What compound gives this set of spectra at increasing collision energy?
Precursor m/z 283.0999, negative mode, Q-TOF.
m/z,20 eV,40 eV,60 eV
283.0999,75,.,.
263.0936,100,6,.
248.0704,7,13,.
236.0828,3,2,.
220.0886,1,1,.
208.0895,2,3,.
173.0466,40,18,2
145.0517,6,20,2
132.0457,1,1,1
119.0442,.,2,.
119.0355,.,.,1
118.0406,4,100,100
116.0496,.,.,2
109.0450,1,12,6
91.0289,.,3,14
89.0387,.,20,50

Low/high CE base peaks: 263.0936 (C15H11N4O-) / 118.0406 (C6H4N3-).
1. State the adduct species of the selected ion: [M-H]-
2. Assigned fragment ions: 263.0936 C15H11N4O-, 248.0704 C14H8N4O-, 173.0466 C8H5N4O-, 145.0517 C7H5N4-, 118.0406 C6H4N3-, 109.0450 C7H6F-, 89.0387 C7H5-
3. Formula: C15H13FN4O
4. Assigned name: 2-fluoro-N-({3H-imidazo[4,5-b]pyridin-2-yl}methyl)-3-methylbenzamide
5. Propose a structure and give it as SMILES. Cc1cccc(C(=O)NCc2nc3cccnc3[nH]2)c1F
